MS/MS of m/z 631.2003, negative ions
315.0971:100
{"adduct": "[2M-H]-", "formula": "C14H15F3N2O3", "instrument": "Bruker timsTOF Pro 2", "collision_energy": "20 eV", "ccs": "240.3"}
